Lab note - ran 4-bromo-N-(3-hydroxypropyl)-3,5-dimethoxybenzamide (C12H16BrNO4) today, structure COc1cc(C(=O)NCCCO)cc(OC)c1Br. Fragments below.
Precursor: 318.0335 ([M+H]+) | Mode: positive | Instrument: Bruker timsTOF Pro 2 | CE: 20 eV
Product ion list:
LOW ABUNDANCE (below 5%): [300.0222, 301.0079]
LESS ABUNDANT (5-30%): [303.0062, 318.0338]
ABUNDANT (above 30% of base peak): [242.9656]
CCS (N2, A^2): 166.3
